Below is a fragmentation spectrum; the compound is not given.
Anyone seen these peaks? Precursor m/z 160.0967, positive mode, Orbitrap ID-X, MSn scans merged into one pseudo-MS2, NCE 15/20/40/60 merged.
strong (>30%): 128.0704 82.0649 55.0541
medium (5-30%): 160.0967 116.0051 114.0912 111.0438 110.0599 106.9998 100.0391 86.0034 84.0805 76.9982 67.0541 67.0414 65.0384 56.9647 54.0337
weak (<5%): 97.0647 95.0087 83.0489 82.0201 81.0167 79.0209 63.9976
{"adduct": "[M+H]+", "neutral_mass": "159.0895", "precursor_ion": "C7H14NO3+", "fragments": "128.0704 C6H10NO2+, 82.0649 C5H8N+, 55.0541 C4H7+", "neutral_losses": "CH4O (methanol) to 128.0704", "formula": "C7H13NO3", "rdbe": "2", "groups": "carboxylic acid; methoxy; primary amine", "smiles": "O=C(O)C(N)C1(OC)CCC1"}
